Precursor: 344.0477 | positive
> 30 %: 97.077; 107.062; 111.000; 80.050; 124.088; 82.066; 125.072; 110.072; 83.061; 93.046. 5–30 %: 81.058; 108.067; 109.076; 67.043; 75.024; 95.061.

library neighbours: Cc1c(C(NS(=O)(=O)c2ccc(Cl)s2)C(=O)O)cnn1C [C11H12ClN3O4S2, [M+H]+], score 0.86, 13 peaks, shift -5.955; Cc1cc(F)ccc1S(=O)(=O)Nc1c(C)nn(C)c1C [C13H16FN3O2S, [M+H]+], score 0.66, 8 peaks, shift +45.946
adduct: [M+H]+
neutral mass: 343.0394
candidate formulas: C13H14ClN3O4S (+3.1 ppm), C16H11Cl2N5 (+3.7 ppm), C16H7F6NO (-8.0 ppm), C10H15ClF5NO2S (-8.1 ppm), C18H14ClNO2S (-8.6 ppm); 114 CHNOPSFCl formulas within 10 ppm
formula: C13H14ClN3O4S
precursor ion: C13H15ClN3O4S+
smiles: Clc1ccccc1S(=O)(=O)NC(C(=O)O)c1cnn(C)c1C
instrument: Bruker timsTOF Pro 2
collision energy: 60 eV
